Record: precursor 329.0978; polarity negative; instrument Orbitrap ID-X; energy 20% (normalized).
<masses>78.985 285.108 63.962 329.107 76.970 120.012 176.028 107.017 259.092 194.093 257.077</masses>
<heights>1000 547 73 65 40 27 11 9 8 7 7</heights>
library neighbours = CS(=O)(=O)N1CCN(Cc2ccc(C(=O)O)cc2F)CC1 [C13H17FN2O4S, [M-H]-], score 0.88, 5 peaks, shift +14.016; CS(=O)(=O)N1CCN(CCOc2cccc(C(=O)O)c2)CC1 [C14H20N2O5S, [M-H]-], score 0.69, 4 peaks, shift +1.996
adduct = [M-H]-
neutral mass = 330.1050
formula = C14H19FN2O4S
fragments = 285.108 C13H18FN2O2S-; 78.985 CH3O2S-; 63.962 O2S-
smiles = CS(=O)(=O)N1CCCN(C(C(=O)O)c2ccc(F)cc2)CC1
